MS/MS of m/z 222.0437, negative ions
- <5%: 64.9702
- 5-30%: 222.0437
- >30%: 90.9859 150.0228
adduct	[M-H]-
formula	C7H13NO5S
precursor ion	C7H12NO5S-
fragments	150.0228 C4H8NO3S-, 90.9859 C2H3O2S-
groups	carboxylic acid, sulfonamide, morpholine
smiles	O=C(O)CCS(=O)(=O)N1CCOCC1
instrument	Orbitrap ID-X
collision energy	NCE 15%
